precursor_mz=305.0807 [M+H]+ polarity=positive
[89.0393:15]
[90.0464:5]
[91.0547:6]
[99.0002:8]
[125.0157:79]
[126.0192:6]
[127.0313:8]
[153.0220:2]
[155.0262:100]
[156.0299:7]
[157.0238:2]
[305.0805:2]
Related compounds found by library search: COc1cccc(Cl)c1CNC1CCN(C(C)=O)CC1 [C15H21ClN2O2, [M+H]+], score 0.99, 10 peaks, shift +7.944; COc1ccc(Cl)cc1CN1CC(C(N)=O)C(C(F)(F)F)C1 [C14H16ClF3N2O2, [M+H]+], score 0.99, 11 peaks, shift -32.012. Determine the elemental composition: C14H13ClN4O2. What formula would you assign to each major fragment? 155.0262 C8H8ClO+; 127.0313 C7H8Cl+; 125.0157 C7H6Cl+; 99.0002 C5H4Cl+; 91.0547 C7H7+; 89.0393 C7H5+. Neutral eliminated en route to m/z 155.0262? C6H6N4O. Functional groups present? methoxy, benzene ring, pyrazole, pyrimidine, aryl chloride. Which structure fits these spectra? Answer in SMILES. COc1cccc(Cl)c1Cn1cnc2c(cnn2C)c1=O. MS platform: Bruker timsTOF Pro 2. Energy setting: stepped 20/40/60 eV. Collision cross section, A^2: 162.2.
